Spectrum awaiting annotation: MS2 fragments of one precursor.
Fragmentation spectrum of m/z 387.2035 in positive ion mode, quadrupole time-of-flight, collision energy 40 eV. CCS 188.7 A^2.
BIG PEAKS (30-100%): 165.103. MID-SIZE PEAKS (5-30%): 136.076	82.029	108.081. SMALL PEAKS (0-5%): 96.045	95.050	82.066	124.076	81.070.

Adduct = [M+H]+
Formula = C20H26N4O4
Name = 3-[N-(2-methoxyphenyl)-2-[2-(3-methyl-1,2-oxazol-5-yl)pyrrolidin-1-yl]acetamido]propanamide
Smiles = COc1ccccc1N(CCC(N)=O)C(=O)CN1CCCC1c1cc(C)no1
